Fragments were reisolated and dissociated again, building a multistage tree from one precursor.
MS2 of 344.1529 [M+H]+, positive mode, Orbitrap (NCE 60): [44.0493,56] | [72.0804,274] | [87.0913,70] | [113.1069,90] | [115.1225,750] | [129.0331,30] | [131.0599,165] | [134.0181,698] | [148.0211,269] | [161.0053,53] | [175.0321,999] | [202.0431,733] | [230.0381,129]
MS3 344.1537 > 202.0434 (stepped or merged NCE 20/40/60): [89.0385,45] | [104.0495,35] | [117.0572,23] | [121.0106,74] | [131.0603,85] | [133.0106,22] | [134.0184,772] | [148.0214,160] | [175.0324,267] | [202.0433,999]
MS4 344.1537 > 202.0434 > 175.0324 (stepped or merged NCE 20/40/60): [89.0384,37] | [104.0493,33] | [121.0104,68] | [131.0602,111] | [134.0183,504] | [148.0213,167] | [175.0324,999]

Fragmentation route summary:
C17H22N5OS+ -(C7H14N2O)-> C10H8N3S+ -(CHN)-> C9H7N2S+
1. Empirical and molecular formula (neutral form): C17H21N5OS
2. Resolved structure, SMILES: CCN1CCN(C(c2ccccc2)c2sc3ncnn3c2O)CC1
